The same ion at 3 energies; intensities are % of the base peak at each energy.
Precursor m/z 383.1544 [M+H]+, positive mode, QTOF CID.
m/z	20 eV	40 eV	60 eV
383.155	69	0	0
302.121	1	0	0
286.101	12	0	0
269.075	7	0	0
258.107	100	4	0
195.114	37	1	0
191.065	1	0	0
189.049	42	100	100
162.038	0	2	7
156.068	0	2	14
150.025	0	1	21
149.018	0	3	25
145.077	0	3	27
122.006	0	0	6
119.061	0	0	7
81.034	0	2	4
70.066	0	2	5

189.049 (C10H9N2S+) becomes the base peak at high energy, while 258.107 (C14H16N3S+) holds that role at low energy.
{"formula": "C20H22N4O2S", "smiles": "O=C(NCc1ccco1)C1CCCN1Cc1csc(Nc2ccccc2)n1"}
